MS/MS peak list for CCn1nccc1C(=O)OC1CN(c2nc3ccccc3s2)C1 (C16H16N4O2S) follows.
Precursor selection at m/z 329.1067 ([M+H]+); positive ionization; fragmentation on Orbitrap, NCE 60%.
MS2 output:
- abundant [over 30%]: 189.0481 / 162.0371 / 149.0293
- less abundant [5 to 30%]: 179.0276 / 177.0484 / 163.0321 / 137.0709 / 136.0214 / 130.0650 / 123.0550 / 113.0345 / 109.0520 / 109.0104 / 95.0237
- low abundance [up to 5%]: 174.0250 / 172.0215 / 161.0172 / 150.0247 / 148.0213 / 95.0489
